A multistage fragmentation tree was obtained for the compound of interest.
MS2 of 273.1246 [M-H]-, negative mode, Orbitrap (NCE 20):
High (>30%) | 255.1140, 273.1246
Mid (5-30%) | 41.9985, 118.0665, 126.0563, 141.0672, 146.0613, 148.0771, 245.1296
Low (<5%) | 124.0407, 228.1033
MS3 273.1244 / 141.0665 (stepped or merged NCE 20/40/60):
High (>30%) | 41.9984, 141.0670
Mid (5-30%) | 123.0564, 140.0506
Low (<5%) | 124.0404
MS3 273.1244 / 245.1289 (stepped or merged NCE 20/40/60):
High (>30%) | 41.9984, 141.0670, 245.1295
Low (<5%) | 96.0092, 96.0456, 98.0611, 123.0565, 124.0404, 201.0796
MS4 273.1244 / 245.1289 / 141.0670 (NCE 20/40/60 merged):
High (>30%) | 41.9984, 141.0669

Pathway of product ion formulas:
C15H17N2O3-, minus C9H8O gives C6H9N2O2-
C15H17N2O3-, minus CO gives C14H17N2O2-, minus C8H8 gives C6H9N2O2-
1. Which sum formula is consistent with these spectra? C15H18N2O3
2. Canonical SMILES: O=C1CC(C(=O)NC2c3ccccc3CC2O)CCN1
